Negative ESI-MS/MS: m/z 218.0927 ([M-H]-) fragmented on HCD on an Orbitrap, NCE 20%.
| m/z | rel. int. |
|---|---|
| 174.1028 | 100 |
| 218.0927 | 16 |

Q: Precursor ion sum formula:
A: C11H12N3O2-
Q: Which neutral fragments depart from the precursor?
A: CO2 (carbon dioxide) to 174.1028
Q: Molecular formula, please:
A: C11H13N3O2
Q: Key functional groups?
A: carboxylic acid; pyridine; pyrazole
Q: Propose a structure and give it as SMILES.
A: CC(C)Cn1ncc2cc(C(=O)O)cnc21
Q: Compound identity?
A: 1-(2-methylpropyl)-1H-pyrazolo[3,4-b]pyridine-5-carboxylic acid
